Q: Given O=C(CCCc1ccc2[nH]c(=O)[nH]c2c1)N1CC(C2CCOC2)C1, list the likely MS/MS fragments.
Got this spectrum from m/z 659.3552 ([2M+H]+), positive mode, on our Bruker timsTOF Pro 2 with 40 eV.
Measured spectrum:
128.108[0.06] [C7H14NO+]
181.040[0.03]
203.085[0.08]
330.182[1.00] [C18H24N3O3+]
